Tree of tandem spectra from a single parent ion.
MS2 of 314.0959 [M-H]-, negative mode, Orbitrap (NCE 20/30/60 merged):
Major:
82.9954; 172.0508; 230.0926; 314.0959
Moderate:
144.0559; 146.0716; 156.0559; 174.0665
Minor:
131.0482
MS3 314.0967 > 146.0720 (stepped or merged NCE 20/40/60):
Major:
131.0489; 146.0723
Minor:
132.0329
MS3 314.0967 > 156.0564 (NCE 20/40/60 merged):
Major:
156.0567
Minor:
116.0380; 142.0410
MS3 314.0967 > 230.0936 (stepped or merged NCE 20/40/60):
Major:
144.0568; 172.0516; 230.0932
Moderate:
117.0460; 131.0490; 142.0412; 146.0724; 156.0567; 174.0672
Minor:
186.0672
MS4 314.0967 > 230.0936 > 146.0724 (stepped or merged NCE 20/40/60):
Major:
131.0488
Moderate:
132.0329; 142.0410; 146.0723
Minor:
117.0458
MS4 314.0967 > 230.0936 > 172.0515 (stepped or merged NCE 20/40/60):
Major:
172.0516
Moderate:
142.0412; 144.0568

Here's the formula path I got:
C16H16N3O2S- -(C8H8O2S)-> C8H8N3-
C16H16N3O2S- -(C7H10O2S)-> C9H6N3-
C16H16N3O2S- -(C4H4S)-> C12H12N3O2- -(C4H4O2)-> C8H8N3-
C16H16N3O2S- -(C4H4S)-> C12H12N3O2- -(C3H6O)-> C9H6N3O-
Question: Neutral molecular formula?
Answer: C16H17N3O2S
Question: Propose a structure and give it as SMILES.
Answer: c1ccc2nc(NCCCO)n(CC(=O)c3cccs3)c2c1
